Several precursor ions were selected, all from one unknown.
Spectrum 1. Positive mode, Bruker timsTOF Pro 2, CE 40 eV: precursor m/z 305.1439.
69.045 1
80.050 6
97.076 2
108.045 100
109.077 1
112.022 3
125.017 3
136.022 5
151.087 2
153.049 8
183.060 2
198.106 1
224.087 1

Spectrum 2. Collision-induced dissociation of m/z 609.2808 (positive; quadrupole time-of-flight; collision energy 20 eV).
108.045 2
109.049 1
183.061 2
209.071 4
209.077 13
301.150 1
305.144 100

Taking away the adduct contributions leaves 304.1366 from 305.1439 as [M+H]+; 304.1368 from 609.2808 as [2M+H]+.
{"formula": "C15H20N4OS", "fragments": "from the [2M+H]+ precursor, 305.144 C15H21N4OS+", "smiles": "CCn1cc(C2CSCCN2C(=O)c2c[nH]cc2C)cn1"}
